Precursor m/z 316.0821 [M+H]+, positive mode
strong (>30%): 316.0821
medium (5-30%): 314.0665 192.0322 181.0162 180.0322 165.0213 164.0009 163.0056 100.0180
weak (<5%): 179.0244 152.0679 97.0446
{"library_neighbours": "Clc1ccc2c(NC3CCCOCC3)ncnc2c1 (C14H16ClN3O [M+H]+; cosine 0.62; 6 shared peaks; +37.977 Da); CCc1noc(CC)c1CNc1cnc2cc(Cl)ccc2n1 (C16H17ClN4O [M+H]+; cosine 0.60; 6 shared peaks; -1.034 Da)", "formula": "C14H13ClF3N3", "precursor_ion": "C14H14ClF3N3+", "smiles": "FC(F)(F)C1CCN(c2cnc3cc(Cl)ccc3n2)CC1", "instrument": "Orbitrap ID-X, MSn scans merged into one pseudo-MS2", "collision_energy": "stepped or merged NCE 20/40/60"}
